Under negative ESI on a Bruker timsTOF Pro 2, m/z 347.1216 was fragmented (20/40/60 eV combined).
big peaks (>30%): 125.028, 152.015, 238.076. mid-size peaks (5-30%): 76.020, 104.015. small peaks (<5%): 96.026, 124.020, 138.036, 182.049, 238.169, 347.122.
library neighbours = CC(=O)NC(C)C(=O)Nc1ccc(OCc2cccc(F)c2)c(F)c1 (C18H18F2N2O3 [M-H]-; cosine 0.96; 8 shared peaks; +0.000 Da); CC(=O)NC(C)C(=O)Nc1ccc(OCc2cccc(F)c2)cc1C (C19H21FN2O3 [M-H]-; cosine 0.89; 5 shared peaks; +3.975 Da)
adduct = [M-H]-
neutral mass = 348.1285
candidate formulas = C18H18F2N2O3 (+0.9 ppm), C11H18F2N8OS (-1.0 ppm), C16H26ClO4P (+9.1 ppm); 84 CHNOPSFCl formulas within 10 ppm
formula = C18H18F2N2O3
precursor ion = C18H17F2N2O3-
fragments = 238.076 C11H11FN2O3-; 152.015 C7H3FNO2-; 125.028 C6H4FNO-; 124.020 C6H3FNO-
smiles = c1c(NC(=O)CNC(=O)CC)ccc(OCc2cccc(F)c2)c1F
